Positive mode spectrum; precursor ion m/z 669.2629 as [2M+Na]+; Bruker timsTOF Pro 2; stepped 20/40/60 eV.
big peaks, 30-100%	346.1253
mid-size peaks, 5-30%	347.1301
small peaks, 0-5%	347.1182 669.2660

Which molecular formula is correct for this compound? C15H16F3N5
Formula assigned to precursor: C30H32F6N10Na+
Label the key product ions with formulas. 346.1253 C15H16F3N5Na+
